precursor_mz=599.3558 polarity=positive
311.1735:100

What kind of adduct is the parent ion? [2M+Na]+
From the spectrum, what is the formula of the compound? C17H24N2O2
Give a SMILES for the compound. C1Cc2cc(OC)ccc2CN(C(C)C(=O)NCC=C)C1
Which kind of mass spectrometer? Bruker timsTOF Pro 2
Energy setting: 40 eV
Collision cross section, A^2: 234.2
